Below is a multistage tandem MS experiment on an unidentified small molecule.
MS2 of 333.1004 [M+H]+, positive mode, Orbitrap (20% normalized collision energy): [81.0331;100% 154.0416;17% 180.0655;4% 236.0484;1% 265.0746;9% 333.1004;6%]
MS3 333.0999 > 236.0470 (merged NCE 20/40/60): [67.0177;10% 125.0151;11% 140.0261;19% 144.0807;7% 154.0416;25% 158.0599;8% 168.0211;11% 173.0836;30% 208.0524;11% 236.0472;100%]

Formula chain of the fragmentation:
C17H18ClN2O3+ -(C5H7NO)-> C12H11ClNO2+
Q: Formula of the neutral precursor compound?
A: C17H17ClN2O3
Q: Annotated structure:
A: Cc1ccc(N2CC(C(=O)NCc3ccco3)CC2=O)cc1Cl
